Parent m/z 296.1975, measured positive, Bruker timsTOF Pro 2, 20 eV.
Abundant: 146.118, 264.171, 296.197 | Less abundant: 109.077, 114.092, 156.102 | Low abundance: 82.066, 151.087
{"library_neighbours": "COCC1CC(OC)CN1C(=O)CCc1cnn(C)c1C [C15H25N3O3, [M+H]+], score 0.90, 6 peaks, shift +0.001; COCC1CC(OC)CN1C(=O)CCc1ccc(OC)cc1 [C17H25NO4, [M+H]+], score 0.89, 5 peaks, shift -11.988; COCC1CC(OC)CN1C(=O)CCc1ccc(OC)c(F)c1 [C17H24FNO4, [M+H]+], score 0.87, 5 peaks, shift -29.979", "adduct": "[M+H]+", "formula": "C15H25N3O3", "fragments": "264.171 C14H22N3O2+, 156.102 C8H14NO2+, 146.118 C7H16NO2+, 114.092 C6H12NO+, 109.077 C6H9N2+", "smiles": "C(=O)(CCc1c(C)n[nH]c1C)N1CC(OC)CC1COC"}
